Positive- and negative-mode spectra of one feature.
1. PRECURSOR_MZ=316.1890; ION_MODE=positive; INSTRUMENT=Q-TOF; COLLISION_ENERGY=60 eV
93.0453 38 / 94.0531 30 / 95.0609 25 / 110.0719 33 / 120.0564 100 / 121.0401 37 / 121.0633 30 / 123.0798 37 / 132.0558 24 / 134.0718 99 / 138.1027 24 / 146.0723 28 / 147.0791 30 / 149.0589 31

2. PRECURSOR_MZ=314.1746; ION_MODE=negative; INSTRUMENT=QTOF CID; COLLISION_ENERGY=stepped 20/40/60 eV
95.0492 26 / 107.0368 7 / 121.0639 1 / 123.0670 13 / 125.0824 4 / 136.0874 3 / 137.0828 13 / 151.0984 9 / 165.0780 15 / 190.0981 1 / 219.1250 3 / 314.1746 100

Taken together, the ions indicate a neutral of 315.1817 from 316.1890 as [M+H]+; 315.1819 from 314.1746 as [M-H]-.
1. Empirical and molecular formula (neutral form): C15H21N7O
2. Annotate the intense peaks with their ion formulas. from the [M+H]+ precursor, 134.0718 C7H8N3+, 121.0401 C6H5N2O+, 120.0564 C6H6N3+, 110.0719 C5H8N3+, 93.0453 C5H5N2+
3. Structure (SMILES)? c1(C)nnc2n1CC(C(=O)Nc1cccnc1N(C)C)N(C)C2
